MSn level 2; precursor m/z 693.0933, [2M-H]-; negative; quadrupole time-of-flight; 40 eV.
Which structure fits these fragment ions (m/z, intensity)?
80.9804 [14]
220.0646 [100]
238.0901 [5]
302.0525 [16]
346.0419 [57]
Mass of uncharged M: 347.0497
What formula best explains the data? C13H17NO6S2
Formula, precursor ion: C26H33N2O12S4-
What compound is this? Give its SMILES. C1COCCC12CN(S(=O)(=O)c1cc(C(=O)O)cs1)CCO2
